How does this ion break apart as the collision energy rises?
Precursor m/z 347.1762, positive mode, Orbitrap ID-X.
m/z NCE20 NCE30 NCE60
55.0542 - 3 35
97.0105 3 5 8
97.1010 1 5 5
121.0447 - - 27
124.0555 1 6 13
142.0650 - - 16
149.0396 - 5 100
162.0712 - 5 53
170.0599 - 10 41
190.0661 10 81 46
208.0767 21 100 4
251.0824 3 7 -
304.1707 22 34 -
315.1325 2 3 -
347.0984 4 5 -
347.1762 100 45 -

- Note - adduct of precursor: [M+H]+
- Peak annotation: 304.1707 C18H23FNO2+; 208.0767 C11H11FNO2+; 190.0661 C11H9FNO+; 170.0599 C11H8NO+; 162.0712 C10H9FN+; 142.0650 C10H8N+; 124.0555 C7H7FN+; 55.0542 C4H7+
- Composition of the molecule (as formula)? C19H23FN2O3
- Compound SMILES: CC1=C(C(=O)OCC2CCCCC2)C(c2ccccc2F)NC(=O)N1
